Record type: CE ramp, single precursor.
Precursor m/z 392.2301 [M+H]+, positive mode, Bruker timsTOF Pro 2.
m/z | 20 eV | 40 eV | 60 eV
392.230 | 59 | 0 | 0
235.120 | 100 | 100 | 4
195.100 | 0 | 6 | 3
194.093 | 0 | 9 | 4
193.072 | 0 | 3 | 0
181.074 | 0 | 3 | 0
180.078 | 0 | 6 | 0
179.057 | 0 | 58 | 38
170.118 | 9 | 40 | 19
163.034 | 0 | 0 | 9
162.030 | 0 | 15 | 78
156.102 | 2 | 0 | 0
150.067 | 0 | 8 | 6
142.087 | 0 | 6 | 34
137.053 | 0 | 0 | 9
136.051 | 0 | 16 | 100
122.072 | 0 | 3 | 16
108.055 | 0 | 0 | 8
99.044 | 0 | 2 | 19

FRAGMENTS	235.120 C11H15N4O2+; 179.057 C7H7N4O2+; 170.118 C9H16NO2+; 162.030 C7H4N3O2+; 142.087 C7H12NO2+; 99.044 C5H7O2+
FORMULA	C19H29N5O4
SMILES	C1CC(C(=O)OCC)CCN1Cc1nc2c(c(=O)[nH]c(=O)n2CCCC)n1C
NAME	ethyl 1-[(3-butyl-7-methyl-2,6-dioxo-2,3,6,7-tetrahydro-1H-purin-8-yl)methyl]piperidine-4-carboxylate
